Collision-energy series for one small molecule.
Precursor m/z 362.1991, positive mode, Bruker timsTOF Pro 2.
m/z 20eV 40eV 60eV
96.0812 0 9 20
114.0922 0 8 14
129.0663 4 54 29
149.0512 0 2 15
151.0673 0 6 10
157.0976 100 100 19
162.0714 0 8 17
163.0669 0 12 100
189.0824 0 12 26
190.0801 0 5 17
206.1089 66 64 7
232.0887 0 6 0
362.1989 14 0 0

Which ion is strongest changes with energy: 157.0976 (C7H13N2O2+) at the low end, 163.0669 (C9H8FN2+) at the high end.
What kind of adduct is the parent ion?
[M+H]+
Dominant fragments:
206.1089 C11H13FN3+; 189.0824 C11H10FN2+; 163.0669 C9H8FN2+; 162.0714 C10H9FN+; 157.0976 C7H13N2O2+; 149.0512 C8H6FN2+; 129.0663 C5H9N2O2+; 114.0922 C6H12NO+
Top-ranked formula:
C18H24FN5O2
Proposed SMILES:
C1CN(c2cccc(F)c2C#N)CCN1C(=O)NCC1CNCCCO1
